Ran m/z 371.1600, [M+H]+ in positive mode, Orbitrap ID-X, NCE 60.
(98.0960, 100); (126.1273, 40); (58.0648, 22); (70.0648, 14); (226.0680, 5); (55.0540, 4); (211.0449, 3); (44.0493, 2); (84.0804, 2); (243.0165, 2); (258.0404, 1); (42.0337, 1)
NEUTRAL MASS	370.1537
CANDIDATE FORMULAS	C19H28FO2PS (-1.2 ppm), C21H26N2S2 (-2.7 ppm), C14H28Cl2N4O3 (-3.0 ppm), C21H23FN2OS (+3.3 ppm); 42 CHNOPSFCl formulas within 5 ppm
FORMULA	C21H26N2S2
FRAGMENTS	226.0680 C14H12NS+, 126.1273 C8H16N+, 98.0960 C6H12N+, 70.0648 C4H8N+, 58.0648 C3H8N+, 55.0540 C4H7+
SMILES	CSc1ccc2c(c1)N(CCC1CCCCN1C)c1ccccc1S2
NAME	thioridazine
